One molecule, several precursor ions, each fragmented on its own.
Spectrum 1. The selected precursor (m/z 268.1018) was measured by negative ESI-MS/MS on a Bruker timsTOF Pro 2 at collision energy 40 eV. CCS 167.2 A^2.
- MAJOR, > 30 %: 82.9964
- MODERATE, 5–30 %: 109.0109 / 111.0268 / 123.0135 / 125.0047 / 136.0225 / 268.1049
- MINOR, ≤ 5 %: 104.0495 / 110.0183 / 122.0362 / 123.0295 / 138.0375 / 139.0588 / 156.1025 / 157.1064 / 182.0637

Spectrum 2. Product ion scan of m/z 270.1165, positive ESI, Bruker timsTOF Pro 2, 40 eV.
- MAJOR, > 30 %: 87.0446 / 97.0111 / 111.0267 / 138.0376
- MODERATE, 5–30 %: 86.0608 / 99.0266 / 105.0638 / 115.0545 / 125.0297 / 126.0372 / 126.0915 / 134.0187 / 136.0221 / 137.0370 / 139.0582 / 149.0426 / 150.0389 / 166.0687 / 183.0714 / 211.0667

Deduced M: 269.1091 from 268.1018 as [M-H]-, 269.1092 from 270.1165 as [M+H]+.
Formula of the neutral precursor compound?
C13H19NO3S
Annotate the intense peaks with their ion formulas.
from the [M+H]+ precursor, 166.0687 C9H12NS+; 138.0376 C7H8NS+; 111.0267 C6H7S+; 97.0111 C5H5S+; 87.0446 C4H7O2+
Structure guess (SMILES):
CC1CN(CCCC(=O)O)CC(c2ccsc2)O1
Name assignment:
4-[2-methyl-6-(thiophen-3-yl)morpholin-4-yl]butanoic acid
